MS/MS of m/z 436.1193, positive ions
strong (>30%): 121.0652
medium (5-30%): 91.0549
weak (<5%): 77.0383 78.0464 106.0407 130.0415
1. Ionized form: [M+Na]+
2. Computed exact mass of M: 413.1297
3. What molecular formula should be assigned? C22H23NO5S
4. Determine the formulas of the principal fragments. 121.0652 C8H9O+; 91.0549 C7H7+; 78.0464 C6H6+
5. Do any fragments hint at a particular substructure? 121.0652 = methoxybenzyl, 91.0549 = benzyl/tropylium, 77.0383 = phenyl
6. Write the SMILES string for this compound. COc1ccc(CN(C(=O)c2oc3ccccc3c2C)C2CCS(=O)(=O)C2)cc1
7. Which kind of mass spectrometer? Bruker timsTOF Pro 2
8. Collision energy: 60 eV
9. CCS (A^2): 211.2
